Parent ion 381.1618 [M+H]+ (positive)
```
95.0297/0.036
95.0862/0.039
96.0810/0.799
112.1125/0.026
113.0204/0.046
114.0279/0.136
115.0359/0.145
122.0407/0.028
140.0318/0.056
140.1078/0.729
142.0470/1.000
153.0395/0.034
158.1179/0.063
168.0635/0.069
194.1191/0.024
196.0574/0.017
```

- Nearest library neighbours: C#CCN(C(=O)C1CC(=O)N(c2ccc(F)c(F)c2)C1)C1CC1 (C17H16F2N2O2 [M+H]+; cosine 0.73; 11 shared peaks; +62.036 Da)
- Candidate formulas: C19H22F2N2O4 (-0.6 ppm), C14H28N4O4S2 (-1.8 ppm), C20H26FO4P (-2.0 ppm), C18H25F4O2P (+4.5 ppm); 104 CHNOPSFCl formulas within 10 ppm
- State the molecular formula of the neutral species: C19H22F2N2O4
- Interpreted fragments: 168.0635 C9H8F2N+, 158.1179 C8H16NO2+, 142.0470 C7H6F2N+, 140.1078 C8H14NO+, 140.0318 C7H4F2N+, 115.0359 C6H5F2+, 114.0279 C6H4F2+, 96.0810 C6H10N+
- What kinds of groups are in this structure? carboxylic acid; amide; lactam; benzene ring; piperidine; aryl fluoride
- Name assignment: 3-{1-[1-(3,5-difluorophenyl)-5-oxopyrrolidine-3-carbonyl]piperidin-3-yl}propanoic acid
- Structure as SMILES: O=C(O)CCC1CCCN(C(=O)C2CC(=O)N(c3cc(F)cc(F)c3)C2)C1
- Instrument: Bruker timsTOF Pro 2
- Which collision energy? 60 eV
- CCS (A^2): 186.2
